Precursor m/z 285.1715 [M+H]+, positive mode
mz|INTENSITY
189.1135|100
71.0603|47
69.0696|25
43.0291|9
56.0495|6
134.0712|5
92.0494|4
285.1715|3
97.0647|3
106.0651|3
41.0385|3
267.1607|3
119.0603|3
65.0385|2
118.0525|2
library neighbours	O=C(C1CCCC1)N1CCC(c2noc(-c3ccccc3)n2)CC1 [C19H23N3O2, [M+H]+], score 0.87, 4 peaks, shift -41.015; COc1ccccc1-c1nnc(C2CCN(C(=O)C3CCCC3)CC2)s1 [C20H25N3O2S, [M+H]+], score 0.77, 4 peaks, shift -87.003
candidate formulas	C8H22ClFN8 (+0.8 ppm), C16H20N4O (+1.8 ppm), C14H25N2O2P (-4.0 ppm); 8 CHNOPSFCl formulas within 5 ppm
formula	C16H20N4O
fragments	189.1135 C10H13N4+, 97.0647 C6H9O+, 92.0494 C6H6N+, 69.0696 C5H9+, 56.0495 C3H6N+
smiles	CCc1nc(-c2ccccc2NC(=O)C2CCCC2)n[nH]1
instrument	Orbitrap ID-X, MSn scans merged into one pseudo-MS2
collision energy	merged NCE 20/30/40/60
